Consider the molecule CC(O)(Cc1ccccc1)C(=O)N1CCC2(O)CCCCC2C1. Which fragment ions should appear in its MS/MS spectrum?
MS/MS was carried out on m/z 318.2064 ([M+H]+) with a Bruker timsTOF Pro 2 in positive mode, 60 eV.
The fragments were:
| peak_mz | RelativeIntensity % | annotation |
| :--- | :--- | :--- |
| 67.055 | 44.3 | C5H7+ |
| 77.039 | 40.9 | C6H5+ |
| 79.055 | 45.2 | C6H7+ |
| 81.070 | 33.4 | C6H9+ |
| 91.055 | 100.0 | C7H7+ |
| 93.071 | 68.0 | C7H9+ |
| 95.086 | 17.5 | C7H11+ |
| 105.070 | 9.3 | C8H9+ |
| 107.086 | 8.8 | C8H11+ |
| 108.081 | 11.0 | C7H10N+ |
| 109.102 | 96.3 | C8H13+ |
| 115.055 | 80.5 | C9H7+ |
| 117.070 | 86.7 | C9H9+ |
| 119.086 | 11.5 | C9H11+ |
| 121.102 | 7.1 | C9H13+ |
| 122.097 | 37.5 | C8H12N+ |
| 135.081 | 13.4 | C9H11O+ |
| 136.077 | 11.3 | C8H10NO+ |
| 136.113 | 13.3 | C9H14N+ |
| 138.128 | 80.3 | C9H16N+ |
